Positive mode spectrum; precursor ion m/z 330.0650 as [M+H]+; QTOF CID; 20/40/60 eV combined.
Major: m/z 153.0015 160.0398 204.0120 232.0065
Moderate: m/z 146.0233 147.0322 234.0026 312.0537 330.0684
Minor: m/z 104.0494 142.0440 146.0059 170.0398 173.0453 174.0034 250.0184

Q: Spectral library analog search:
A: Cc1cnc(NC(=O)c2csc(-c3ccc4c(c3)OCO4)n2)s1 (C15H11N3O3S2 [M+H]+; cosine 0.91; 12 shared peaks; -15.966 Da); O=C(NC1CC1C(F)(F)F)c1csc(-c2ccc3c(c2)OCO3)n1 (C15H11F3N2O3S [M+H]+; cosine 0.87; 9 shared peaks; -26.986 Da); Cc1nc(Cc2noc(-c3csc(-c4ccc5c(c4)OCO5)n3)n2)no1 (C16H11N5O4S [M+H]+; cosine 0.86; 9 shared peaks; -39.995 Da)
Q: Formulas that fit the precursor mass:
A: C13H13ClFN3O4 (-0.4 ppm), C14H11N5O3S (-1.6 ppm), C9H17ClFN5OS2 (+9.2 ppm); 82 CHNOPSFCl formulas within 10 ppm
Q: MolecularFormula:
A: C14H11N5O3S
Q: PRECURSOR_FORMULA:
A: C14H12N5O3S+
Q: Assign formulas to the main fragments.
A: 312.0537 C14H10N5O2S+, 232.0065 C11H6NO3S+, 204.0120 C10H6NO2S+, 146.0059 C8H4NS+
Q: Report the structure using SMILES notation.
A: c1sc(-c2ccc3c(c2)OCO3)nc1C(=O)Nc1ncn(C)n1
